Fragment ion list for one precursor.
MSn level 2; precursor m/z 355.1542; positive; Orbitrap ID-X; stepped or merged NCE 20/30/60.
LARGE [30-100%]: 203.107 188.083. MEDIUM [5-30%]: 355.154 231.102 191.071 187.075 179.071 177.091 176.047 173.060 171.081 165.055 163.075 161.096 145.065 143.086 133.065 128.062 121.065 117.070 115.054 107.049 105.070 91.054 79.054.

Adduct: [M+H]+
Neutral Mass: 354.1467
Precursor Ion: C21H23O5+
Fragments: 203.107 C13H15O2+; 191.071 C11H11O3+; 188.083 C12H12O2+; 171.081 C12H11O+; 165.055 C9H9O3+
Formula: C21H22O5
Rdbe: 11
Class: 2-arylbenzofuran flavonoids
Groups: methoxy, benzene ring
Smiles: CC=Cc1cc(OC)c2c(c1)C(C)C(c1cc(OC)c3c(c1)OCO3)O2
